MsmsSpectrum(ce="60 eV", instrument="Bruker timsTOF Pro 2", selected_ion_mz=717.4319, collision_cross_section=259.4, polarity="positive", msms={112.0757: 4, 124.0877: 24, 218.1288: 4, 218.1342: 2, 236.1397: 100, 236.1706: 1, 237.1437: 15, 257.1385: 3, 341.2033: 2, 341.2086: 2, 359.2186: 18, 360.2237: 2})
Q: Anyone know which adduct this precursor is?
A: [2M+H]+
Q: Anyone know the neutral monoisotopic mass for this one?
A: 358.2117
Q: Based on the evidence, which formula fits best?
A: C18H26N6O2
Q: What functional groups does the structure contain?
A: alcohol, tertiary amine, piperidine
Q: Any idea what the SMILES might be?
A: C1CN(Cc2nnc3n2CCCC3)CC(O)(Cc2nc(C3CC3)no2)C1
